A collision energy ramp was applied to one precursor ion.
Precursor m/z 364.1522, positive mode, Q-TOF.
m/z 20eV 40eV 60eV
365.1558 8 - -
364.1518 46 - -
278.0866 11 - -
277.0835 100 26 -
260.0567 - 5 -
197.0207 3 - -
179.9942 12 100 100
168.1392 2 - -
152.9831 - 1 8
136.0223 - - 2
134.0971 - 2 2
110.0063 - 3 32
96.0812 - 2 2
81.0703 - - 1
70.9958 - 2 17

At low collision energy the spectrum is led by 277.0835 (C14H17N2S2+); at high energy, 179.9942 (C8H6NS2+) takes over.
adduct: [M+H]+
fragments: 277.0835 C14H17N2S2+; 179.9942 C8H6NS2+
formula: C18H25N3OS2
smiles: CCCNC(=O)C1(NCc2csc(-c3ccsc3)n2)CCCCC1
